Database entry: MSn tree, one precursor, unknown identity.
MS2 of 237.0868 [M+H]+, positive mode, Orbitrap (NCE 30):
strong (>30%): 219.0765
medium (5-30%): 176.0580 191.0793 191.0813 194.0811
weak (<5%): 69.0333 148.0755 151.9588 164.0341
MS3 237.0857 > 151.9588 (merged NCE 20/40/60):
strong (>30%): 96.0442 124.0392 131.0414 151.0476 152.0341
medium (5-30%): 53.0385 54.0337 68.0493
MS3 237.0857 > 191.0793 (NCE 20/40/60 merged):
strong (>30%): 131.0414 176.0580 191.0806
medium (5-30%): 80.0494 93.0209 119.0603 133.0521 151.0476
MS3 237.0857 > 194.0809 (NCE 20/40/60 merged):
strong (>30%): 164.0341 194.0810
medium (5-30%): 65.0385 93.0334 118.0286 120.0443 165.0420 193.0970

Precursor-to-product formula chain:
C11H13N2O4+ -(CHNO)-> C10H12NO3+
1. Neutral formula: C11H12N2O4
2. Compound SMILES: COc1ccc(C(=O)O)cc1N1CCNC1=O
